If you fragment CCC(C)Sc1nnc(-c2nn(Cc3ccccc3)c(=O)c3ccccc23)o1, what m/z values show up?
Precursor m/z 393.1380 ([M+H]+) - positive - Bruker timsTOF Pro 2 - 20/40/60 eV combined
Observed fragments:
# m/z (Th)	relative abundance
91.054	100
130.029	12
231.034	2
259.028	3
263.082	20
337.076	36
339.074	3
393.138	32
CCS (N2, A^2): 197.1
